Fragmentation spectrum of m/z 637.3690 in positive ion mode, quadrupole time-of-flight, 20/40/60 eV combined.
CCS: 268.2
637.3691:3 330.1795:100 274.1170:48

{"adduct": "[2M+Na]+", "formula": "C16H25N3O3", "smiles": "O(c1ccc(C(=O)N2CC(O)C(N(C)C)C2)nc1)C(C)(C)C"}
